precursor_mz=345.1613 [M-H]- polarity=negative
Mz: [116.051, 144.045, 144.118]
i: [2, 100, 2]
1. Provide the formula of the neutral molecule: C22H22N2O2
2. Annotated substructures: amide; benzene ring; pyridine
3. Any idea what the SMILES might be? O=C(NC1CCCC(c2ccccc2)C1)c1cc2ccccc2c(=O)[nH]1
4. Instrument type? Bruker timsTOF Pro 2
5. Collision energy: 40 eV
6. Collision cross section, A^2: 194.5
